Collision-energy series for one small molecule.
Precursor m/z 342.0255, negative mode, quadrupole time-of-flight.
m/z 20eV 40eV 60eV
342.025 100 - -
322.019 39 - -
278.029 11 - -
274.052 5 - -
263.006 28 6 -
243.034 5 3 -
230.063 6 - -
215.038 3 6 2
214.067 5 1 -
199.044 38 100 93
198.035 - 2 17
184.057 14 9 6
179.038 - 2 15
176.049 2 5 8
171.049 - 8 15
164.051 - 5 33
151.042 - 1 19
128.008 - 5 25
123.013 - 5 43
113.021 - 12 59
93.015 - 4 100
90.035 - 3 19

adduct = [M-H]-
fragments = 322.019 C14H9FNO5S-, 278.029 C13H9FNO3S-, 263.006 C12H6FNO3S-, 128.008 C6H2F2O-, 113.021 C6H3F2-, 90.035 C6H4N-
formula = C14H11F2NO5S
name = 3-(2,4-difluoro-6-methoxybenzenesulfonamido)benzoic acid
smiles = COc1cc(F)cc(F)c1S(=O)(=O)Nc1cccc(C(=O)O)c1
